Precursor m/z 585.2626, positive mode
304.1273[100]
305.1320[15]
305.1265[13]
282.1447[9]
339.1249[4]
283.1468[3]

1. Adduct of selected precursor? [2M+Na]+
2. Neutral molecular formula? C13H19N3O4
3. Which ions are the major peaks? 304.1273 C13H19N3NaO4+
4. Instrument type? Bruker timsTOF Pro 2
5. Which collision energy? 20/40/60 eV combined
6. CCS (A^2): 225.7
